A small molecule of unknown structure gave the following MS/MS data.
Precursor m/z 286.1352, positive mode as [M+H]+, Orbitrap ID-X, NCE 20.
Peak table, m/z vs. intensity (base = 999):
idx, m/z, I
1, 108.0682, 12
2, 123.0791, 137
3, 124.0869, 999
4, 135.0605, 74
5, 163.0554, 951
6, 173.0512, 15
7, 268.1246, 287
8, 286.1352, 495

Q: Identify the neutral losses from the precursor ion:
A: H2O (water) to 268.1246
Q: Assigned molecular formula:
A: C16H16FN3O
Q: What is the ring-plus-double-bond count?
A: 10
Q: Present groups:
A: amide, benzene ring, pyrimidine, aryl fluoride
Q: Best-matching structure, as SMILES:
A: C1C(C(=O)NCc2cc(C)ncn2)C1c1ccc(F)cc1
